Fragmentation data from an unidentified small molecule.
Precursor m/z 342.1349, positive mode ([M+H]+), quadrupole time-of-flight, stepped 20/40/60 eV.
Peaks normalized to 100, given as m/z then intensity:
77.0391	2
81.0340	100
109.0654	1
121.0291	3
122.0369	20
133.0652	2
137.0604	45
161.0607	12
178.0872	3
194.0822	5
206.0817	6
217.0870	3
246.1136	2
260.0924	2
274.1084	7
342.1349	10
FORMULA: C19H19NO5
SMILES: o1cccc1CN(Cc1ccco1)C(=O)COc1ccccc1OC
